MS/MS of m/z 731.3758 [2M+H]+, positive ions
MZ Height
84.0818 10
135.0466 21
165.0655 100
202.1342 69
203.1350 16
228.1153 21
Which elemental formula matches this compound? C20H23N5O2. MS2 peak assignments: 202.1342 C12H16N3+, 165.0655 C8H9N2O2+, 84.0818 C5H10N+. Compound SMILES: O=C(Nc1noc2c1CCCC2)N1CCC(n2ncc3ccccc32)CC1. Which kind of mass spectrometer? Bruker timsTOF Pro 2. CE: 60 eV. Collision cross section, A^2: 258.5.
